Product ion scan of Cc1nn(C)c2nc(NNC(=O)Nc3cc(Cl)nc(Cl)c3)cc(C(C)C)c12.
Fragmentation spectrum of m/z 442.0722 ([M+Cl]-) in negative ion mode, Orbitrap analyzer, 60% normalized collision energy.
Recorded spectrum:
+++ (above 30% of base peak): 160.9673 [C5H3Cl2N2-],218.1402 [C11H16N5-],89.0140 [C5HN2-]
++ (5-30%): 244.1193 [C12H14N5O-],41.9981 [CNO-],159.0673 [C8H7N4-],202.1216 [C11H14N4-]
+ (below 5%): 203.1164 [C10H13N5-],188.1187 [C11H14N3-],229.0957,124.9910 [C5H2ClN2-]
